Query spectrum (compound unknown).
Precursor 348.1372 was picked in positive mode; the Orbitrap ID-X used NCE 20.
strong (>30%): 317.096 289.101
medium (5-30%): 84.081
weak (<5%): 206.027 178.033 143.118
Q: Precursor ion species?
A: [M+H]+
Q: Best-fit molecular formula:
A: C17H21N3O3S
Q: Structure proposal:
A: CNC(=O)C1CCCCN1C(=O)Cc1nc(-c2ccsc2)oc1C
